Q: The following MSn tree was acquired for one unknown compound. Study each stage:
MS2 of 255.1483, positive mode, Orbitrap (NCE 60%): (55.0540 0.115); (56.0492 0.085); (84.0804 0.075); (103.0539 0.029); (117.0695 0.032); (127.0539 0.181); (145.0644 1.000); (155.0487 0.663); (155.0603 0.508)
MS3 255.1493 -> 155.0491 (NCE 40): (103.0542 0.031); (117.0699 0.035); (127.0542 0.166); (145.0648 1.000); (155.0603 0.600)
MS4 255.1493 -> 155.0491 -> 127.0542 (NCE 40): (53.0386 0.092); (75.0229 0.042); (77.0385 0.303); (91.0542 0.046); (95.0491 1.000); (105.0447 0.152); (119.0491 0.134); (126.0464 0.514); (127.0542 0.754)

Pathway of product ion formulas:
C16H19N2O+ -(C5H12N2)-> C11H7O+ -(CO)-> C10H7+
1. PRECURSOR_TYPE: [M+H]+
2. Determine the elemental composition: C16H18N2O
3. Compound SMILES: O=C(NC1CCNCC1)c1ccc2ccccc2c1
